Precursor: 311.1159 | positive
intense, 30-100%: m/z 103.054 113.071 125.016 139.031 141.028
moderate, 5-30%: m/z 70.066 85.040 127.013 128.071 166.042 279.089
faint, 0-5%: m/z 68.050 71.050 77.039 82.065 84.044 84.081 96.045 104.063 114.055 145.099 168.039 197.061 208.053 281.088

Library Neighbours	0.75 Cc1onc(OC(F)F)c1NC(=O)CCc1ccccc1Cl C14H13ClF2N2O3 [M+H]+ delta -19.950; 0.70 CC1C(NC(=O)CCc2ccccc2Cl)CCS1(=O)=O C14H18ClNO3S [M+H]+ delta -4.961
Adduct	[M+H]+
Formula	C15H19ClN2O3
Precursor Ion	C15H20ClN2O3+
Fragments	139.031 C8H8Cl+, 113.071 C5H9N2O+, 103.054 C8H7+
Diagnostic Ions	125.016 = chlorobenzyl, 77.039 = phenyl, 70.066 = pyrrolinium (proline/pyrrolidine immonium)
Smiles	O=C(OC)N1CCC(NC(=O)CCc2cccc(Cl)c2)C1
Instrument	Bruker timsTOF Pro 2
Collision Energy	40 eV
Ccs	163.8
